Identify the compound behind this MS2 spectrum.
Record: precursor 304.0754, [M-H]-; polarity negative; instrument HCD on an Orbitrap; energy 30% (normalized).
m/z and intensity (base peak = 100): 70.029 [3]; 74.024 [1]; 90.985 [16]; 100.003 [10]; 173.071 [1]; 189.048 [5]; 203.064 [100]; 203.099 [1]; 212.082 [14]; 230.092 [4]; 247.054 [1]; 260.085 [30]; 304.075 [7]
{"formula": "C14H15N3O3S", "smiles": "Nc1c(C(=O)NCC(=O)O)sc2nc3c(cc12)CCCC3"}
